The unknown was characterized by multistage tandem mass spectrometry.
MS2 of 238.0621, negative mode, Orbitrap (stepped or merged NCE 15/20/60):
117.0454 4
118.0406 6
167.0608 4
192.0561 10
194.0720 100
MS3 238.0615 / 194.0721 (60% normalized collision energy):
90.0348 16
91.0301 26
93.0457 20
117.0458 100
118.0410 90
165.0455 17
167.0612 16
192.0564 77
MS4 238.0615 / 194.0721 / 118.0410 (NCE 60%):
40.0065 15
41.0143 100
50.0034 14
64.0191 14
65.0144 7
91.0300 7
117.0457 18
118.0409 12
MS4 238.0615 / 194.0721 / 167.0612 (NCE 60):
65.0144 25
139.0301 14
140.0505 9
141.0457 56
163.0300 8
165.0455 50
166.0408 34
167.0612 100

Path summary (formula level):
C13H8N3O2-, minus CO2 gives C12H8N3-, minus CHN gives C11H7N2-
Q: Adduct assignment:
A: [M-H]-
Q: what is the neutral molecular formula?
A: C13H9N3O2
Q: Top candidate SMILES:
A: O=C(O)c1cccnc1-n1cnc2ccccc21
